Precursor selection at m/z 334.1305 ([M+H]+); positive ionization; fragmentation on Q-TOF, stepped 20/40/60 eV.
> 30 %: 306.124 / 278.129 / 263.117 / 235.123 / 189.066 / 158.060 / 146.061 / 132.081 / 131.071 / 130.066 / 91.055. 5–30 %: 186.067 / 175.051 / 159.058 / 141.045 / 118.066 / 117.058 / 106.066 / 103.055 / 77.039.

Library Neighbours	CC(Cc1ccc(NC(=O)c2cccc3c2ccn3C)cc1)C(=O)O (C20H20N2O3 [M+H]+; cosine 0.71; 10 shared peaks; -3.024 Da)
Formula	C18H15N5O2
Smiles	Cc1cccc(-n2cc(C(=O)Nc3ccc4c(c3)C(=O)NC4)nn2)c1
